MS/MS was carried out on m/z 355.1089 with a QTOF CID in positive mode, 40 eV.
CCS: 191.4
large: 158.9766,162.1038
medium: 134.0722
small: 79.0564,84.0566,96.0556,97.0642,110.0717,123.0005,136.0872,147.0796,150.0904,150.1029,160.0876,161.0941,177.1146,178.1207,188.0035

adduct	[M+H]+
neutral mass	354.1014
precursor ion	C16H21Cl2N4O+
fragments	158.9766 C7H5Cl2+; 150.1029 C8H12N3+
formula	C16H20Cl2N4O
rdbe	8
groups	alcohol; secondary amine; benzene ring; aryl chloride
smiles	C1C(c2nnc(C)[nH]2)CC(CNCc2ccc(Cl)c(Cl)c2)C1O
